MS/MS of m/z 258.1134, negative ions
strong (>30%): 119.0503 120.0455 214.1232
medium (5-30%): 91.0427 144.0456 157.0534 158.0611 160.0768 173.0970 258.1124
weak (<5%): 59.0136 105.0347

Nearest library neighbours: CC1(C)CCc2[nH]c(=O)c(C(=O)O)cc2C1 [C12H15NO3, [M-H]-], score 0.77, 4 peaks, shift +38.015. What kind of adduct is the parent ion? [M-H]-. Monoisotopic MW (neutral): 259.1208. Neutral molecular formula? C15H17NO3. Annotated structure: CC=CC=CC(CC(=O)O)Nc1ccc(C=O)cc1. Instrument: Orbitrap ID-X, MSn scans merged into one pseudo-MS2. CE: NCE 15/20/40/60 merged.
